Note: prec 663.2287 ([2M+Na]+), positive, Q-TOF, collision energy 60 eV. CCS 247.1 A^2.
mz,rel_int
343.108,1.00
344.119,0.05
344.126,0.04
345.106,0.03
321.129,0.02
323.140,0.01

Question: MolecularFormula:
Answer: C16H20N2O3S
